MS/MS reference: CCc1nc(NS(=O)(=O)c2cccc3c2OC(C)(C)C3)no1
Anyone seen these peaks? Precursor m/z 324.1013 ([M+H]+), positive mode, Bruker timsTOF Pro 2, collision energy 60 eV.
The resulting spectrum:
77.0394 <24> 79.0548 <9> 91.0550 <100> 93.0708 <4> 103.0553 <22> 104.0626 <22>
105.0344 <8> 107.0501 <16> 115.0550 <20> 117.0706 <25> 119.0862 <11> 127.0551 <4>
128.0624 <9> 131.0499 <45> 132.0573 <20> 145.0656 <15>
CCS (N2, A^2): 168.9
